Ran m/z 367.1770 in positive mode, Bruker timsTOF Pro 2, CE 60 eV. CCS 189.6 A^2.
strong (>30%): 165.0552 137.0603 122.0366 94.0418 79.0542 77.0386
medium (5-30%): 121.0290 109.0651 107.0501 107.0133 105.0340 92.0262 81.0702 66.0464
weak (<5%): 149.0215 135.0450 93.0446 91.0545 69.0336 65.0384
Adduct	[M+H]+
Neutral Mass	366.1692
Fragments	165.0552 C9H9O3+, 137.0603 C8H9O2+, 77.0386 C6H5+
Diagnostic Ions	135.0450 = methylenedioxybenzyl or methoxybenzoyl; 105.0340 = benzoyl; 77.0386 = phenyl
Formula	C20H22N4O3
Rdbe	12
Groups	amide; methoxy; benzene ring; pyridine; piperidine
Smiles	n1nc(C2CCN(C(=O)c3ccc(OC)c(OC)c3)CC2)n2ccccc12
